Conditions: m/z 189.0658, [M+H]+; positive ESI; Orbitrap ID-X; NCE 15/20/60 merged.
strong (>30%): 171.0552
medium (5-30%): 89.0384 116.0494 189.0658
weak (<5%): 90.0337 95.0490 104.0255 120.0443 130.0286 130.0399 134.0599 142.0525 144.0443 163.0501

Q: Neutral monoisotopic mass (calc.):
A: 188.0586
Q: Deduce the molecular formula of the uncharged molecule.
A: C10H8N2O2
Q: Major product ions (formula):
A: 171.0552 C10H7N2O+, 95.0490 C6H7O+, 89.0384 C7H5+
Q: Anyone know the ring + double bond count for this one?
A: 8
Q: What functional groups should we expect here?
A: carboxylic acid, benzene ring, pyrazole
Q: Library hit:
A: 2-(1H-pyrazol-1-yl)benzoic acid
Q: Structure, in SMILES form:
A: O=C(O)c1ccccc1-n1cccn1
